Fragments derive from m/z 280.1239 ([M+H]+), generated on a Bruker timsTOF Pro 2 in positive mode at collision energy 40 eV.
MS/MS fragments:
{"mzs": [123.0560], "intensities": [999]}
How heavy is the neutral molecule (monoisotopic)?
279.1154
Which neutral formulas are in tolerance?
C9H18FN5O2S (+0.4 ppm), C6H16F3N5O4 (+4.2 ppm), C12H17N5OS (+4.5 ppm), C10H19FN3O3P (+6.5 ppm), C14H18ClN3O (+10.0 ppm); 22 CHNOPSFCl formulas within 10 ppm
Based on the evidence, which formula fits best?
C12H17N5OS
Key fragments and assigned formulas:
123.0560 C6H7N2O+
Which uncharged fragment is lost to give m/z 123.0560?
C6H11N3S
What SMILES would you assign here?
Cc1c(C(=O)Nc2nnc(CC(C)C)s2)cnn1C
